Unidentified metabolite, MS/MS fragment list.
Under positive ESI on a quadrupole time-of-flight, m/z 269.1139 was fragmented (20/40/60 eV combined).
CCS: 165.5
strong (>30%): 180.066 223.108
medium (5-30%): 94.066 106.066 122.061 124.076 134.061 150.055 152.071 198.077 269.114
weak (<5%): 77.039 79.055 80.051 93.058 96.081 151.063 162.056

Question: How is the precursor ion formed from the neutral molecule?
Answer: [M+H]+
Question: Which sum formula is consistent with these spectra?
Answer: C12H16N2O5
Question: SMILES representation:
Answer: CC(NC(=O)c1coc(C2CCOCC2)n1)C(=O)O
